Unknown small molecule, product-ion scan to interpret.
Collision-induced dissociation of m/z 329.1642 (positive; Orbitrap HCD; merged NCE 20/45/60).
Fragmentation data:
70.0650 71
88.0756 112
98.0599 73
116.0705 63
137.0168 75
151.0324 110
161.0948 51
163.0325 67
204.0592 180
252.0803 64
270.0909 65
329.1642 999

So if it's [M+H]+, the molecule itself is 329.1642 - 1.0073 = 328.1569 Da.
Within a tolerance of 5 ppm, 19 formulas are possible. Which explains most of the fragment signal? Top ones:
C14H24N4O3S 0.0 ppm, 81%
C13H26ClFN2O4 +1.3 ppm, 53%
C11H22F2N4O5 +3.3 ppm, 41%
m/z 161.0948 cannot arise from C13H26ClFN2O4, but from C14H24N4O3S it is readily C9H11N3+.
Assigned: C14H24N4O3S; ppm error 0.0; rings + double bonds 5.
Top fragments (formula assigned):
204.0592 C10H10N3S+, loss of C4H15NO3
151.0324 C7H7N2S+, loss of C7H18N2O3
137.0168 C6H5N2S+, loss of C8H20N2O3
98.0599 C5H8NO+, loss of C9H17N3O2S
88.0756 C4H10NO+, loss of C10H15N3O2S
Hence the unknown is CC(C)NS(=O)(=O)c1cnccc1N1CCN(CCO)CC1, corresponding to C14H24N4O3S.
